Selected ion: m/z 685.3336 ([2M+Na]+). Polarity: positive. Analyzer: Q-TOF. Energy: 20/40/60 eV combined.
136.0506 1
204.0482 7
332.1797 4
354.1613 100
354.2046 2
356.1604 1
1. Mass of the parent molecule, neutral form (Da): 331.1718
2. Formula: C18H25N3OS
3. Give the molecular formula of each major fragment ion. 354.1613 C18H25N3NaOS+, 204.0482 C11H10NOS+
4. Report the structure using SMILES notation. N(C)(C)C1CCN(C(=O)CCCc2nc3ccccc3s2)CC1
5. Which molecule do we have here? 4-(1,3-benzothiazol-2-yl)-1-[4-(dimethylamino)piperidin-1-yl]butan-1-one
